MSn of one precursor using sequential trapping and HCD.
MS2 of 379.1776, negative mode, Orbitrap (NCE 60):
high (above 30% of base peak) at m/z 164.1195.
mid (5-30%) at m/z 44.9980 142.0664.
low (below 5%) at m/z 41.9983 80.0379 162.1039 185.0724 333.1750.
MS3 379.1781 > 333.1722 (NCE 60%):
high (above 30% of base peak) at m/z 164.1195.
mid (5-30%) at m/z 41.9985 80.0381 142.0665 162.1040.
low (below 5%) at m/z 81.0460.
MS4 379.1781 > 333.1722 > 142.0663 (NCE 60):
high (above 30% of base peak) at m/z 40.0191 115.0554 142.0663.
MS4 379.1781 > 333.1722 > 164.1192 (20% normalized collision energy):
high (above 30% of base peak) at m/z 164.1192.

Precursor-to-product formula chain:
C21H23N4O3- -(CH2O2)-> C20H21N4O- -(C10H13N3O)-> C10H8N-
C21H23N4O3- -(CH2O2)-> C20H21N4O- -(C11H7NO)-> C9H14N3-
adduct	[M+HCOO]-
formula	C20H22N4O
smiles	O=C(c1ccc(-c2ccccc2)[nH]1)N1CCC(Cc2ncc[nH]2)CC1
